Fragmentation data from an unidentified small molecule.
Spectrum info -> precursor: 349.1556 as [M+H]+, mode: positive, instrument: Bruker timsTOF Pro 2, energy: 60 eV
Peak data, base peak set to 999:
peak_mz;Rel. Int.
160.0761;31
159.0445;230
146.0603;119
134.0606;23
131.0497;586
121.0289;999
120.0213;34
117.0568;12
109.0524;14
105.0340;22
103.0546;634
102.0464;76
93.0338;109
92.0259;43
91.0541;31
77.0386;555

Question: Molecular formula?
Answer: C21H20N2O3
Question: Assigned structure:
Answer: C#CCOc1ccc(C(=O)N2CC3CC(C2)c2cccc(=O)n2C3)cc1
